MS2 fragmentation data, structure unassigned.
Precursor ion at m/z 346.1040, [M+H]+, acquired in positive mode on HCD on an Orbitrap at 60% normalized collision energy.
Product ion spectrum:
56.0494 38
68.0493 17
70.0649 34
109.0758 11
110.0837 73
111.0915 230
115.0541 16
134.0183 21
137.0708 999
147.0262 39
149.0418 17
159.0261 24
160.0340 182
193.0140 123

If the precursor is [M+H]+, then M = 346.1040 - 1.0073 = 345.0967 Da.
Candidates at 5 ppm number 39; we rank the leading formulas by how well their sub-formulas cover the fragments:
C17H19N3OS2 -0.7 ppm, 100%
C14H20FN3O2S2 -4.0 ppm, 100%
C11H18F3N3O4S -0.8 ppm, 97%
C11H16ClN7O4 +4.3 ppm, 93%
Tie-break: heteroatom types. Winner C17H19N3OS2 (-0.7 ppm, RDBE 10); runner-up C14H20FN3O2S2 needs more element kinds.
Explaining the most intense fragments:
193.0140 C10H9S2+, loss of C7H11N3O
137.0708 C7H9N2O+, loss of C10H11NS2
111.0915 C6H11N2+, loss of C11H9NOS2
110.0837 C6H10N2+, loss of C11H10NOS2
56.0494 C3H6N+, loss of C14H14N2OS2
Substructure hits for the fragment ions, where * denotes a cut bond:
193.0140 *CCc1ccc(-c2cccs2)s1
137.0708 *C(=O)c1c(C)nn(C)c1C
111.0915 *c1c(C)nn(C)c1C
110.0837 *c1c(C)nn(C)c1C
Match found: C17H19N3OS2 / Cc1nn(C)c(C)c1C(=O)NCCc1ccc(-c2cccs2)s1
